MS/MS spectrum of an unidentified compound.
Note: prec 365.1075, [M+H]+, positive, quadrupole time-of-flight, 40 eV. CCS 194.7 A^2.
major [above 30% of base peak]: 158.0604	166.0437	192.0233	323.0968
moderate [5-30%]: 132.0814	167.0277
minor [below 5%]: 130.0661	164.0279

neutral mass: 364.0994
fragments: 323.0968 C17H15N4OS+, 166.0437 C7H8N3S+, 158.0604 C10H8NO+
diagnostic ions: 130.0661 = indolylmethyl (quinolinium)
formula: C19H16N4O2S
smiles: CC(=O)Nc1nc2ccc(NC(=O)c3cn(C)c4ccccc34)cc2s1
